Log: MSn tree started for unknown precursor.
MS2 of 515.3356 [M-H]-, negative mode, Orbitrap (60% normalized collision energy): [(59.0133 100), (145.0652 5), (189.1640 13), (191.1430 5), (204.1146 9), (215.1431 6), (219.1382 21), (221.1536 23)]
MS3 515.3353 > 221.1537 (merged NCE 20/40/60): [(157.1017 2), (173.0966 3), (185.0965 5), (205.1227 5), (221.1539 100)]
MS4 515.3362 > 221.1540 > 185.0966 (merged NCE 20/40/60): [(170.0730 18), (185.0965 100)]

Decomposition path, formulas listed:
C31H47O6- -(C17H26O4)-> C14H21O2- -(CH8O)-> C13H13O-
What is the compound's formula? C31H48O6
Structural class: Steroids and steroid derivatives / Steroid esters
State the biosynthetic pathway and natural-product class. Terpenoids / Triterpenoids
Candidate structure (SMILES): C1(C)C(O)CCC2(C)C1CCC1(C)C2C(O)CC2C(=C(CCC=C(C)C)C(=O)O)C(OC(C)=O)CC21C
Which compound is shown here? fusidic acid
Occurs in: Escherichia coli
